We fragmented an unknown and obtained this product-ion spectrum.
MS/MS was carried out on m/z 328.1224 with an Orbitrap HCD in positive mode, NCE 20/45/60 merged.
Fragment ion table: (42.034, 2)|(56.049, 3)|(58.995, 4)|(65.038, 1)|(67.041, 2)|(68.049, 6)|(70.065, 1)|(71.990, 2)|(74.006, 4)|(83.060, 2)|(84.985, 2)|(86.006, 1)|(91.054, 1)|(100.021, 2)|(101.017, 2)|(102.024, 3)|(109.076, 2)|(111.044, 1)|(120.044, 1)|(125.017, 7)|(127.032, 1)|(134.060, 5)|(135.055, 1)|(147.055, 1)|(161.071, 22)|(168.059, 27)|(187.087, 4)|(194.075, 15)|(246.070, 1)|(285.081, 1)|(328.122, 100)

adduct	[M+H]+
fragments	194.075 C9H12N3S+; 187.087 C11H11N2O+; 168.059 C7H10N3S+; 161.071 C9H9N2O+; 125.017 C5H5N2S+; 68.049 C4H6N+
formula	C16H17N5OS
groups	aniline nitrogen, benzene ring, piperazine
name	2-[4-(5-cyclopropyl-1,3,4-thiadiazol-2-yl)piperazin-1-yl]-1,3-benzoxazole
smiles	c1ccc2oc(N3CCN(c4nnc(C5CC5)s4)CC3)nc2c1
